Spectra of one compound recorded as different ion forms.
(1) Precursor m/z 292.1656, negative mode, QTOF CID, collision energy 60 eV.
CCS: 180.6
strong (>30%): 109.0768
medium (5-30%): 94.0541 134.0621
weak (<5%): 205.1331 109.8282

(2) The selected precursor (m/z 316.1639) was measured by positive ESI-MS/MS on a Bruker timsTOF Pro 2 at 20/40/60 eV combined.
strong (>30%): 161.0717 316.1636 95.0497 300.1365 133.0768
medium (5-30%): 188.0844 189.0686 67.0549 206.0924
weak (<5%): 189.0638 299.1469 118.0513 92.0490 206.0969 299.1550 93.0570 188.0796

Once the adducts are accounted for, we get 293.1729 from 292.1656 as [M-H]-, 293.1747 from 316.1639 as [M+Na]+.
Top-ranked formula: C15H23N3O3. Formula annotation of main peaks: from the [M+Na]+ precursor, 300.1365 C14H19N3NaO3+, 188.0844 C10H10N3O+, 161.0717 C9H9N2O+, 95.0497 C6H7O+, 67.0549 C5H7+. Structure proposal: C1(CCC(=O)O)CCCN(C(=O)c2c(C)nn(C)c2C)C1.
